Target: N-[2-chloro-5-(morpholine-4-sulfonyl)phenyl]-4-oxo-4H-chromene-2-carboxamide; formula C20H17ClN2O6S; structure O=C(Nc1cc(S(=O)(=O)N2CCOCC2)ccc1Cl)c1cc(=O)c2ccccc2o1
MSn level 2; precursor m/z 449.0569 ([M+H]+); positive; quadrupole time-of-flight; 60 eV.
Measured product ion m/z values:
above 30% of base peak	86.060 [C4H8NO+] / 207.068 / 235.063 / 263.057 / 264.064
5-30%	121.029 / 179.073 / 206.060 / 217.052 / 234.056 / 256.016 / 270.032 [C15H9ClNO2+]
